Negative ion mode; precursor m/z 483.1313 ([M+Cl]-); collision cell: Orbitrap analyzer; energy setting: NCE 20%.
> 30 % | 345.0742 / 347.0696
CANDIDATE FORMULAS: C15H30FN2O10P (-0.7 ppm), C23H23F3N2O4 (+2.0 ppm), C13H21F5N8O4 (+2.9 ppm); 120 CHNOPSFCl formulas within 5 ppm
FORMULA: C23H23F3N2O4
SMILES: CC1(C(=O)NCc2ccc3c(c2)OCO3)CCN(C(=O)c2ccccc2C(F)(F)F)CC1
NAME: N-[(2H-1,3-BENZODIOXOL-5-YL)METHYL]-4-METHYL-1-[2-(TRIFLUOROMETHYL)BENZOYL]PIPERIDINE-4-CARBOXAMIDE
